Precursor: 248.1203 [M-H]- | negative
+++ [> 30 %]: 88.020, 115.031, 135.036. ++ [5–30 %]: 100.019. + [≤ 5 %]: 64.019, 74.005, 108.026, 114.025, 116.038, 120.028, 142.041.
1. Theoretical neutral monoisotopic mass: 249.1277
2. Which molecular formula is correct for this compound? C13H16FN3O
3. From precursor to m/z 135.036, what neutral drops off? C6H11NO
4. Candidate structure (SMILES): Fc1cc(C#N)ccc1NCCNC(=O)C(C)C
5. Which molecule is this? N-{2-[(4-cyano-2-fluorophenyl)amino]ethyl}-2-methylpropanamide
6. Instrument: Bruker timsTOF Pro 2
7. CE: 60 eV
8. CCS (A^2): 160.3
